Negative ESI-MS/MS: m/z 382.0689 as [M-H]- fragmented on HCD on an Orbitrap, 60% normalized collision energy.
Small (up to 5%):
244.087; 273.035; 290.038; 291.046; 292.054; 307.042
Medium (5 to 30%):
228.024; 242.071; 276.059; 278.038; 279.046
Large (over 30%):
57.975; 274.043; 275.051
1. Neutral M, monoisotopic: 383.0762
2. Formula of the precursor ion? C19H16N3O2S2-
3. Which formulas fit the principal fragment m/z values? 274.043 C16H8N3S-
4. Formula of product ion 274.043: C16H8N3S-
5. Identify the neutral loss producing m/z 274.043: C3H8O2S
6. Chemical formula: C19H17N3O2S2
7. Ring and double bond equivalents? 13
8. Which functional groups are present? sulfone, aniline nitrogen, benzene ring, pyridine, thiazole
9. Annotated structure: CC(C)S(=O)(=O)c1ccc2nccc(Nc3ccc4scnc4c3)c2c1
